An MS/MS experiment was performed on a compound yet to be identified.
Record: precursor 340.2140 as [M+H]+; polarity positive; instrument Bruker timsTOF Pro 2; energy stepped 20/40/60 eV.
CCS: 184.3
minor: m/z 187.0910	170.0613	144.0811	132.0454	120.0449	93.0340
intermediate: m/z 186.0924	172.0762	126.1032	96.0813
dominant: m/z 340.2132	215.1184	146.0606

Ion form [M+H]+; neutral M computed as 340.2140 - 1.0073 = 339.2067.
10 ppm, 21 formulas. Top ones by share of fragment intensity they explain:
C11H27ClFN9 +1.5 ppm, 99%
C19H25N5O +2.4 ppm, 99%
C11H29N7O3S +4.3 ppm, 60%
C14H25F4N5 +6.2 ppm, 92%
C12H30N5O4P +9.4 ppm, 57%
Coverage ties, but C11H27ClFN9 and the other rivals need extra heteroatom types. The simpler C19H25N5O is right (+2.4 ppm; RDBE 10).
My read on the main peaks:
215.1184 C13H15N2O+, loss of C6H11N3
186.0924 C12H12NO+, loss of C7H14N4
172.0762 C11H10NO+, loss of C8H16N4
146.0606 C9H8NO+, loss of C10H18N4
126.1032 C6H12N3+, loss of C13H14N2O
96.0813 C6H10N+, loss of C13H16N4O
Fragment-to-structure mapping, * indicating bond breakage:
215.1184 *CN1CCCC(c2nc3ccccc3o2)C1
186.0924 *CCCC(C*)c1nc2ccccc2o1
126.1032 *c1nnc(C(C)C)n1C
96.0813 *CN1CCCC(*)C1
This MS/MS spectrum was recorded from CC(C)c1nnc(CN2CCCC(c3nc4ccccc4o3)C2)n1C, which has the formula C19H25N5O.
